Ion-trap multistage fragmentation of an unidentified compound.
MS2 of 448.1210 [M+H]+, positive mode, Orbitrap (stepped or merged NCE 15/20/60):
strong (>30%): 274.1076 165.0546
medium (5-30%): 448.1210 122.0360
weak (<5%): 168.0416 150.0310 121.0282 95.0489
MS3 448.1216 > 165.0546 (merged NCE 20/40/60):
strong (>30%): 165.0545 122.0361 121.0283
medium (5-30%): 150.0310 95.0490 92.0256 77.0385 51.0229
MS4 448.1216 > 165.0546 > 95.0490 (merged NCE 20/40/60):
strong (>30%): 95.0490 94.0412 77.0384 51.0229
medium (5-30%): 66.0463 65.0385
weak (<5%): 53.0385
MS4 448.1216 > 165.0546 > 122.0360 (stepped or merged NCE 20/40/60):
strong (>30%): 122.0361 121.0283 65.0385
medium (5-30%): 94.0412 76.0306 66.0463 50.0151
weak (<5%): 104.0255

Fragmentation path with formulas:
C22H23FNO6S+ -(C13H14FNO3S)-> C9H9O3+ -(C3H2O2)-> C6H7O+
C22H23FNO6S+ -(C13H14FNO3S)-> C9H9O3+ -(C2H3O)-> C7H6O2+
{"formula": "C22H22FNO6S", "smiles": "c1(OC)c(OC)cccc1C(=O)NCC(c1ccco1)S(=O)(=O)c1ccc(F)c(C)c1"}
